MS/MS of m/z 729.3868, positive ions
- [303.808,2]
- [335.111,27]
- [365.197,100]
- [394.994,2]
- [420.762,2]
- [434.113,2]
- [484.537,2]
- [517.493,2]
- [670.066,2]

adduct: [2M+H]+
formula: C21H24N4O2
precursor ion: C42H49N8O4+
fragments: 365.197 C21H25N4O2+
rdbe: 12
instrument: Bruker timsTOF Pro 2
collision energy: 20 eV
ccs: 248.2
